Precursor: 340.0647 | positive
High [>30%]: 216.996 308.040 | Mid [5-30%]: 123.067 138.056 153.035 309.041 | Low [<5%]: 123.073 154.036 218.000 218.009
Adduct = [M+H]+
Neutral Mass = 339.0577
Candidate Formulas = C15H14FNO5S (-0.7 ppm), C9H12F6N3O2P (+0.9 ppm), C11H15F6NS2 (+7.1 ppm), C10H20ClF2NO3S2 (+9.7 ppm); 99 CHNOPSFCl formulas within 10 ppm
Formula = C15H14FNO5S
Precursor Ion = C15H15FNO5S+
Fragments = 308.040 C14H11FNO4S+, 216.996 C8H6FO4S+, 153.035 C8H6FO2+
Name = methyl 4-fluoro-2-[(3-methoxyphenyl)sulfamoyl]benzoate
Smiles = COC(=O)c1ccc(F)cc1S(=O)(=O)Nc1cccc(OC)c1
Instrument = Bruker timsTOF Pro 2
Collision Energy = 20 eV
Ccs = 166.7
